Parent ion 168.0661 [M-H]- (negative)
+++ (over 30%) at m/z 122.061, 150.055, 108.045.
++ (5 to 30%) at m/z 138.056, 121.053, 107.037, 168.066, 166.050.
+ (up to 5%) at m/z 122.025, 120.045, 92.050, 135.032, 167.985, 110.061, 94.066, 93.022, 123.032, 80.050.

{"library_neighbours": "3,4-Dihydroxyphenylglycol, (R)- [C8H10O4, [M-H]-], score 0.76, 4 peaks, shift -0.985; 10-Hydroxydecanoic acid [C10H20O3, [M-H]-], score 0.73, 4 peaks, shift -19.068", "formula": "C8H11NO3", "precursor_ion": "C8H10NO3-", "fragments": "150.055 C8H8NO2-, 138.056 C7H8NO2-, 122.061 C7H8NO-, 122.025 C6H4NO2-, 121.053 C7H7NO-, 108.045 C6H6NO-, 107.037 C6H5NO-", "class": "Organoheterocyclic compounds > Pyridines and derivatives > Pyridoxines", "np_class": "Alkaloids > Nicotinic acid alkaloids > Pyridine alkaloids", "smiles": "Cc1ncc(CO)c(CO)c1O", "name": "pyridoxine", "reported_from": "Homo sapiens, Escherichia coli", "instrument": "Orbitrap ID-X, MSn scans merged into one pseudo-MS2", "collision_energy": "stepped or merged NCE 20/30/40/60"}
